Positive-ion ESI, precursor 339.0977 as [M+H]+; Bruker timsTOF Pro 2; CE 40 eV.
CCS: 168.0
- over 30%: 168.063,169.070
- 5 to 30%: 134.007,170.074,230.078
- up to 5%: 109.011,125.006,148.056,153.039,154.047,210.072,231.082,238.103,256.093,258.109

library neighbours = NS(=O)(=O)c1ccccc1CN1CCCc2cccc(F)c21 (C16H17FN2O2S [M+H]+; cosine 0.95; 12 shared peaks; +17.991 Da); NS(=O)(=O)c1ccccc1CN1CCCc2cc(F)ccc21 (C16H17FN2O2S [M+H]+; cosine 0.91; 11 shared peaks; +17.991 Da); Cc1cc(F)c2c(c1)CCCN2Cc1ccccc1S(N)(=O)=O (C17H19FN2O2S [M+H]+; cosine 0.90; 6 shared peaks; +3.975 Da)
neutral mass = 338.0901
candidate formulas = C18H20ClFOS (-0.9 ppm), C16H16F2N2O2S (+1.1 ppm), C9H13F3N8OS (+5.7 ppm), C10H15FN4O8 (+9.0 ppm); 99 CHNOPSFCl formulas within 10 ppm
formula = C16H16F2N2O2S
smiles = c1ccc(S(N)(=O)=O)c(CN2CCCc3cc(F)c(F)cc32)c1
